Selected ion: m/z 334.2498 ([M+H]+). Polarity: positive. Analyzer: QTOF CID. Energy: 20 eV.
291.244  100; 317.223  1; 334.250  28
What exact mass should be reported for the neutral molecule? 333.2416
Formulas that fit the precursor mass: C12H31N9S (+0.6 ppm), C16H32FN3O3 (-0.7 ppm), C19H31N3O2 (+2.7 ppm), C16H35N3O2S (-7.4 ppm), C24H31N (-9.4 ppm); 10 CHNOPSFCl formulas within 10 ppm
Determine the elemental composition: C19H31N3O2
Major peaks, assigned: 291.244 C18H31N2O+
Equivalents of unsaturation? 6
Identify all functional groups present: tertiary amine, urea, benzene ring
Q: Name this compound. 4-[3-(3-tert-butylphenoxy)propyl]-1,4-diazepane-1-carboxamide
Identify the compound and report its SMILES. CC(C)(C)c1cccc(OCCCN2CCCN(C(N)=O)CC2)c1
